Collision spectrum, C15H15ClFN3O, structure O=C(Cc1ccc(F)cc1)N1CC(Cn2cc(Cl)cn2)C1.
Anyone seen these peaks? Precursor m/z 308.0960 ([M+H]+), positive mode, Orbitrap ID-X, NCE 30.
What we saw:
70.0650:12[C4H8N+] 103.0057:2[C3H4ClN2+] 109.0448:23[C7H6F+] 115.0057:4[C4H4ClN2+] 143.0371:7[C6H8ClN2+] 155.0370:32[C7H8ClN2+] 172.0637:6[C7H11ClN3+] 173.0477:100 206.0977:65[C12H13FNO+] 308.0962:64[C15H16ClFN3O+]
